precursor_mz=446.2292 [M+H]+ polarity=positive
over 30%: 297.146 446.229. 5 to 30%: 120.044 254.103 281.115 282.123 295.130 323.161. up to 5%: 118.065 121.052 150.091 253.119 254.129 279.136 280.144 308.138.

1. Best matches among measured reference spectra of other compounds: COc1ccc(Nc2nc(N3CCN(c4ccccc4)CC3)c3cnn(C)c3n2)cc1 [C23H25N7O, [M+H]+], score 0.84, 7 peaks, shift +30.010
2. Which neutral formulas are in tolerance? C16H28F5N7O2 (-1.2 ppm), C24H27N7O2 (-1.6 ppm), C17H33F2N3O8 (-3.7 ppm); 63 CHNOPSFCl formulas within 5 ppm
3. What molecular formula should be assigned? C24H27N7O2
4. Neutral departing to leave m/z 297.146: C9H11NO
5. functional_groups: methoxy, aniline nitrogen, benzene ring, piperazine, pyrazole, pyrimidine
6. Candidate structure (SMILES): COc1cccc(Nc2nc(N3CCN(c4ccccc4OC)CC3)nc3c2cnn3C)c1
7. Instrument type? Orbitrap ID-X
8. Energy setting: merged NCE 20/30/60
